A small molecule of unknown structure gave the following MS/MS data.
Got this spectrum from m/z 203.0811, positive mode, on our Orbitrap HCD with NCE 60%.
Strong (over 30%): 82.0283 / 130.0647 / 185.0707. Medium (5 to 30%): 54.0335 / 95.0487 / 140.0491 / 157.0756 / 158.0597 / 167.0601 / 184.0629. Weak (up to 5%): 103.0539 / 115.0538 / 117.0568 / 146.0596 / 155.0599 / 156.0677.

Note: [M+H]+ assumed; M = 203.0811 - 1.0073 = 202.0738 Da.
For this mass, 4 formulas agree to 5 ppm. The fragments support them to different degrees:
C8H14ClF3 +1.0 ppm, 0%
C11H10N2O2 -2.0 ppm, 97%
C6H11ClN6 +2.2 ppm, 4%
Assigning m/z 185.0707 as C11H9N2O+ works for C11H10N2O2; the same peak has no subformula in C6H11ClN6.
Preferred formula C11H10N2O2 -- -2.0 ppm, RDBE 8, strongest fragment support.
Major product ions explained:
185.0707 C11H9N2O+, loss of water (H2O)
184.0629 C11H8N2O+, loss of H3O
167.0601 C11H7N2+, loss of two waters (H4O2)
158.0597 C10H8NO+, loss of CH3NO
157.0756 C10H9N2+, loss of CH2O2
156.0677 C10H8N2+, loss of CH3O2
155.0599 C10H7N2+, loss of CH4O2
How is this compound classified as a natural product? Alkaloids > Anthranilic acid alkaloids
Biological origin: Justicia adhatoda, Peganum harmala and others
Everything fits Vasicinone, C11H10N2O2, SMILES O=c1c2ccccc2nc2n1CCC2O.
